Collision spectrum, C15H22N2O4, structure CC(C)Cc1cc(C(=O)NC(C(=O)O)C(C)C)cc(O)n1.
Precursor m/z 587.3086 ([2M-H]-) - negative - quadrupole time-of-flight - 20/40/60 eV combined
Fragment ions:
mz: [293.1517, 249.1614, 150.0922, 221.1662, 122.0968]
intensity: [100, 40, 26, 4, 2]
ann: ["C15H21N2O4-", "C14H21N2O2-", "C9H12NO-", "C13H21N2O-", "C8H12N-"]
Ion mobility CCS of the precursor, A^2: 246.2
